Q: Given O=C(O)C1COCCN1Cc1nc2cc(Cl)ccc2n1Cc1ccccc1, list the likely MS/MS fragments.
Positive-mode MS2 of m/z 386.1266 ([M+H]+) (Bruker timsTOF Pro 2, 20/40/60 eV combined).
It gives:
86.0604 <25> [C4H8NO+] 91.0547 <189> [C7H7+] 116.0710 <80> [C5H10NO2+] 144.0660 <69> [C6H10NO3+] 218.0847 <54> [C15H10N2+] 219.0923 <82> [C15H11N2+] 220.0999 <46> [C15H12N2+] 240.0456 <44> 243.0689 <22> [C14H12ClN2+] 253.0537 <284> [C15H10ClN2+] 255.0693 <999> [C15H12ClN2+] 340.1219 <51> [C19H19ClN3O+] 386.1271 <711> [C20H21ClN3O3+]
